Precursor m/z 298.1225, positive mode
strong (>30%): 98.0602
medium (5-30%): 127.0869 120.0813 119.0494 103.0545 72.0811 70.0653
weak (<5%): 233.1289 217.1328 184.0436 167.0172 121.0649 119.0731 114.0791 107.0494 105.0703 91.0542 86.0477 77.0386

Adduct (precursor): [M+H]+
Which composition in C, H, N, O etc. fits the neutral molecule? C13H19N3O3S
Predicted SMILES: NS(=O)(=O)c1ccc(CCNC(=O)N2CCCC2)cc1
Name: N-[2-(4-sulfamoylphenyl)ethyl]pyrrolidine-1-carboxamide
Instrument: Bruker timsTOF Pro 2
Which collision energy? 40 eV
CCS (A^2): 162.3
